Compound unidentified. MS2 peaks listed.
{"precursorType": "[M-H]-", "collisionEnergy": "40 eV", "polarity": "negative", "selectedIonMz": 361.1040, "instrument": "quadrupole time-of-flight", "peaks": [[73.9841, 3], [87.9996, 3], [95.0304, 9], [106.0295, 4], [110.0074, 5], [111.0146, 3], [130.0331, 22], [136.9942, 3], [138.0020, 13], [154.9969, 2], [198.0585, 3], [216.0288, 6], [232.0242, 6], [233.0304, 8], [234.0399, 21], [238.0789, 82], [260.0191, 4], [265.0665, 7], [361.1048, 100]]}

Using [M-H]-, the arithmetic 361.1040 + 1.0073 gives 362.1113 Da for M.
Formula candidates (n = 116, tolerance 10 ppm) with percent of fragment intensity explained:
C9H21F2N6O3PS +3.1 ppm, 100%
C12H18F4N2O6 +3.3 ppm, 93%
C18H19FN2O3S +3.4 ppm, 100%
C16H16F2N6S -3.4 ppm, 97%
Rather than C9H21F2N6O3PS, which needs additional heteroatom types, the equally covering C18H19FN2O3S is selected (+3.4 ppm, RDBE 10).
Going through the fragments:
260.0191 C13H7FNO2S-, loss of C5H11NO
234.0399 C12H9FNOS-, loss of C6H9NO2
232.0242 C12H7FNOS-, loss of C6H11NO2
216.0288 C12H7FNS-, loss of C6H11NO3
198.0585 C9H12NO2S-, loss of C9H6FNO
138.0020 C6H4NOS-, loss of C12H14FNO2
111.0146 C5H5NS-, loss of C13H13FNO3
110.0074 C5H4NS-, loss of C13H14FNO3
95.0304 C6H4F-, loss of C12H14N2O3S
Candidate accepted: Cc1cc(NC(=O)c2cccc(F)c2)sc1C(=O)N1CCOC(C)C1, C18H19FN2O3S.
